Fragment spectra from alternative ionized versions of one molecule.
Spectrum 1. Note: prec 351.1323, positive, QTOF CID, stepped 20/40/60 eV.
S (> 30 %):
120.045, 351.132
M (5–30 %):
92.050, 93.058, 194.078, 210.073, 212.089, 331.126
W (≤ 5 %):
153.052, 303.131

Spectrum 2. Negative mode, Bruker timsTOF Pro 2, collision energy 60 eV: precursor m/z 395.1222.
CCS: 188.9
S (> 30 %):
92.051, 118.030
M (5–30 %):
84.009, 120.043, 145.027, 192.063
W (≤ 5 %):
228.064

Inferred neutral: 350.1250 from 351.1323 as [M+H]+; 350.1240 from 395.1222 as [M+HCOO]-
- Which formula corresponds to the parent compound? C18H17F3N2O2
- What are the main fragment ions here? from the [M+H]+ precursor, 331.126 C18H17F2N2O2+, 212.089 C11H12F2NO+, 194.078 C11H10F2N+, 120.045 C7H6NO+, 93.058 C6H7N+
- Propose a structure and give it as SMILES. O=C(Cc1cccnc1)N1CC(O)CC1c1cccc(C(F)(F)F)c1
